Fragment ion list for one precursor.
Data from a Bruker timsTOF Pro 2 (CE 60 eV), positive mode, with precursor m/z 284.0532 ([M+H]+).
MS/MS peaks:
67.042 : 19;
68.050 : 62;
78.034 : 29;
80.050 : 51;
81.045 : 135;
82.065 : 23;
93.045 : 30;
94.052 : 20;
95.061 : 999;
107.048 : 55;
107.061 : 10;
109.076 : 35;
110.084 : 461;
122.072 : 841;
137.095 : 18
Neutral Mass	283.0449
Precursor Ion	C11H14N3O2S2+
Formula	C11H13N3O2S2
Name	N-[6-(dimethylamino)pyridin-3-yl]thiophene-2-sulfonamide
Smiles	CN(C)c1ccc(NS(=O)(=O)c2cccs2)cn1
